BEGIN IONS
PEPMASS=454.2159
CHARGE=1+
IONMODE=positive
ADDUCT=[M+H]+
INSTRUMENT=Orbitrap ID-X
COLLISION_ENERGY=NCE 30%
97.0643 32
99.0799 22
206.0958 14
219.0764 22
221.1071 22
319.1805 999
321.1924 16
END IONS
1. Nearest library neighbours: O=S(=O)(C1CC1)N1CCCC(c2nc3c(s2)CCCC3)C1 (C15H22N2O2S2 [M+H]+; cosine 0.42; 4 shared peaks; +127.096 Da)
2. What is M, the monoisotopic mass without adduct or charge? 453.2086
3. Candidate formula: C25H31N3O3S
4. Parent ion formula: C25H32N3O3S+
5. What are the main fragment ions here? 319.1805 C21H23N2O+; 97.0643 C6H9O+
6. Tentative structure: O=S1(=O)CCN(Cc2cc(NCC3CCOCC3)c3[nH]c(-c4ccccc4)cc3c2)CC1
